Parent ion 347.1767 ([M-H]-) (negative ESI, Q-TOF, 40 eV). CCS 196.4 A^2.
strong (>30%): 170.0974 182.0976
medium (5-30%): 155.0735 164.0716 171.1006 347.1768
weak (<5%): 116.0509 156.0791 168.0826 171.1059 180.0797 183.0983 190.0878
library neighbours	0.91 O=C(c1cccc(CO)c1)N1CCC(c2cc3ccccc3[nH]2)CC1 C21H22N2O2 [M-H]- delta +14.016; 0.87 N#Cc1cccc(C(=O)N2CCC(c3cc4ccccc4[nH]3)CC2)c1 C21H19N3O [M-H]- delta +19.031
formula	C22H24N2O2
smiles	COCc1cccc(C(=O)N2CCC(c3cc4ccccc4[nH]3)CC2)c1
